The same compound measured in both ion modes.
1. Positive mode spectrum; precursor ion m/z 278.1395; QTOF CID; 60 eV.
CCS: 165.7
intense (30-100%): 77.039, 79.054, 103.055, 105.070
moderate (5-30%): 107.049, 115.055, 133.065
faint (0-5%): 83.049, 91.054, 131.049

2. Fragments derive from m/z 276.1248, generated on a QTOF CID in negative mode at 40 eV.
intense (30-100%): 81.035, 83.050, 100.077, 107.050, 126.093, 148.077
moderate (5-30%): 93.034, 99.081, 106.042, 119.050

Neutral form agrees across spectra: 277.1322 from 278.1395 as [M+H]+; 277.1321 from 276.1248 as [M-H]-.
Elemental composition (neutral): C15H19NO4
Key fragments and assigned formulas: from the [M-H]- precursor, 126.093 C7H12NO-, 107.050 C7H7O-, 100.077 C5H10NO-, 83.050 C5H7O-, 81.035 C5H5O-
What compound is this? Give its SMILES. O=C(O)CCCCC(=O)NC1COc2ccccc2C1
